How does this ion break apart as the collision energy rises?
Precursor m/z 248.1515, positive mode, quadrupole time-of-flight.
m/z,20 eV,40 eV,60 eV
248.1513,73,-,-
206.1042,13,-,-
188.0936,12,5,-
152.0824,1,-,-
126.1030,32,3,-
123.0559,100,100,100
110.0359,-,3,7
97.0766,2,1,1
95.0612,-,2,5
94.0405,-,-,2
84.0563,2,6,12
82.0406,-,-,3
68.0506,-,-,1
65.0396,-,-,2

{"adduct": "[M+H]+", "formula": "C12H17N5O", "smiles": "CCCn1nccc1NC(=O)c1n[nH]c(C)c1C"}
